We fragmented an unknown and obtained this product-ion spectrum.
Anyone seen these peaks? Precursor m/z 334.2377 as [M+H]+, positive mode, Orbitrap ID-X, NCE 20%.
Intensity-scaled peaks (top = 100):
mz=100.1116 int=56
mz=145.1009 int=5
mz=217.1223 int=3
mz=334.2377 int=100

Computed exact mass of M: 333.2304. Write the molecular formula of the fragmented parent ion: C20H32NO3+. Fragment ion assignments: 217.1223 C14H17O2+; 145.1009 C11H13+; 100.1116 C6H14N+. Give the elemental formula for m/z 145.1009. C11H13+. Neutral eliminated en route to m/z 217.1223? C6H15NO. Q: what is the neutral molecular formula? C20H31NO3. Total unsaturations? 6. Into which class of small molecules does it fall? Benzenoids / Benzene and substituted derivatives. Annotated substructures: ester; tertiary amine; benzene ring. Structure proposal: C1CCCC1(C(=O)OCCOCCN(CC)CC)c1ccccc1. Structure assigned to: carbetapentane.
